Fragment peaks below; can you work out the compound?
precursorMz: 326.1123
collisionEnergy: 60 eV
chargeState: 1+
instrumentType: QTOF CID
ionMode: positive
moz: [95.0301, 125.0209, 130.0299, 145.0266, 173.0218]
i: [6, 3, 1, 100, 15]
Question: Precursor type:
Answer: [M+H]+
Question: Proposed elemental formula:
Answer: C15H14F3N3O2
Question: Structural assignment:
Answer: Cc1noc(C2CCN(C(=O)c3ccccc3C(F)(F)F)C2)n1
